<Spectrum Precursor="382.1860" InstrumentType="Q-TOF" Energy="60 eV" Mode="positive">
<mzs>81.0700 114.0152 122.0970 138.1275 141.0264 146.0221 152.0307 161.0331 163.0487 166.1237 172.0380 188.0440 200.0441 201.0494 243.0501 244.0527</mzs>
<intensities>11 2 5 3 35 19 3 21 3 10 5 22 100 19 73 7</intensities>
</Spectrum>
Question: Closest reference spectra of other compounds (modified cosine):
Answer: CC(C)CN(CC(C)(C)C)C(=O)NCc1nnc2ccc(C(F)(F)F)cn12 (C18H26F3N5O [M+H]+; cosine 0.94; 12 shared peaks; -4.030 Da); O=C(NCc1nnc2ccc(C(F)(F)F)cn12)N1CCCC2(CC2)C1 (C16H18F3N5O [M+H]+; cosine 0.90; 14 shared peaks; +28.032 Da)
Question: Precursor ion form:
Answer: [M+H]+
Question: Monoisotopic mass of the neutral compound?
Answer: 381.1776
Question: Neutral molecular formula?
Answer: C18H22F3N5O
Question: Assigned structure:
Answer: c1(CNC(=O)N2CCCC23CCCCC3)nnc2ccc(C(F)(F)F)cn12
